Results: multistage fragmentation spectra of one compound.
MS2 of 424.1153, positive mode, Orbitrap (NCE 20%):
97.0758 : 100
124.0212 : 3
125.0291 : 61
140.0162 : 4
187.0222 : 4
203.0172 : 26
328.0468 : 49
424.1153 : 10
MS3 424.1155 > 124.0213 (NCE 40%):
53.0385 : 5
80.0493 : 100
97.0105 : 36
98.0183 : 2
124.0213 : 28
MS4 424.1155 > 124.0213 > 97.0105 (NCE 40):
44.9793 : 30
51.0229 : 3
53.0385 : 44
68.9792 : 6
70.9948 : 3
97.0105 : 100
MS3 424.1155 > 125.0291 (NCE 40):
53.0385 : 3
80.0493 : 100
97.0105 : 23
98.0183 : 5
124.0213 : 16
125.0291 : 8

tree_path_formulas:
C19H23FN3O3S2+ -(C13H17FN2O3S)-> C6H6NS+ -(CHN)-> C5H5S+
C19H23FN3O3S2+ -(C13H16FN2O3S)-> C6H7NS+
Adduct: [M+H]+
Formula: C19H22FN3O3S2
Smiles: CCOc1ccc(S(=O)(=O)NCC(c2ccsc2)n2nc(C)cc2C)cc1F
